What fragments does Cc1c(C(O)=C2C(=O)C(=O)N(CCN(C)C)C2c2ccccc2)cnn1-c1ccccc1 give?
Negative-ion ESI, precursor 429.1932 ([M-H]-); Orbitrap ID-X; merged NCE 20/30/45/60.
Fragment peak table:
157.0764	999	C10H9N2-
429.1932	293	C25H25N4O3-
92.0499	156
64.0187	88	C4H2N-
116.0499	29	C8H6N-
